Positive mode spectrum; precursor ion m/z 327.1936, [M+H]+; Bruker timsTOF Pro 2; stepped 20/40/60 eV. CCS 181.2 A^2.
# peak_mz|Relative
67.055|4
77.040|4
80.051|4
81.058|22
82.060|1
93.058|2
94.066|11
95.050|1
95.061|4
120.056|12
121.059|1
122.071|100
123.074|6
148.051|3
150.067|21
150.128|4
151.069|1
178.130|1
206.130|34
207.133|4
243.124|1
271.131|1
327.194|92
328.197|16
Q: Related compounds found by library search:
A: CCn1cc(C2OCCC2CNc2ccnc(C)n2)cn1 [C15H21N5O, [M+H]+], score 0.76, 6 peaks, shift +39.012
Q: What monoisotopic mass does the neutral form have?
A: 326.1855
Q: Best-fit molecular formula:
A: C17H22N6O
Q: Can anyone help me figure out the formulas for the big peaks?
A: 206.130 C11H16N3O+, 150.067 C7H8N3O+, 122.071 C6H8N3+, 120.056 C6H6N3+, 95.061 C5H7N2+, 81.058 C5H7N+, 80.051 C5H6N+
Q: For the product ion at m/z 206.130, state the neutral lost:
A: C6H7N3
Q: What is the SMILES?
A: CC(C)Cn1nnc2c1CC(c1nc(-c3ccn(C)c3)no1)CC2
